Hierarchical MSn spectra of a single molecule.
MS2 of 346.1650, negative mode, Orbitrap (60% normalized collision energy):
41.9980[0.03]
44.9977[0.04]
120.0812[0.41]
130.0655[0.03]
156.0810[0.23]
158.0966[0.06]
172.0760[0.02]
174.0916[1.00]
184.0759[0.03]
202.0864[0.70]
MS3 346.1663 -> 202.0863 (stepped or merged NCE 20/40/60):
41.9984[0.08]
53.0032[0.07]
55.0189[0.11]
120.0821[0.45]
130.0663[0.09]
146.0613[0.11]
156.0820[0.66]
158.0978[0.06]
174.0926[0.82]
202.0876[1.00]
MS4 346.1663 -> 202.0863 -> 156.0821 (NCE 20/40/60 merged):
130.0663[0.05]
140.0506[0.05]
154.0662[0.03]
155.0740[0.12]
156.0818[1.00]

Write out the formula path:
C19H24NO5- -(C7H12O3)-> C12H12NO2- -(CH2O2)-> C11H10N-
ADDUCT	[M+HCOO]-
FORMULA	C18H23NO3
SMILES	Cc1ccc(C)c(NC(=O)C2CC(=O)OC23CCCCC3)c1
NAME	N-(2,5-dimethylphenyl)-2-oxo-1-oxaspiro[4.5]decane-4-carboxamide
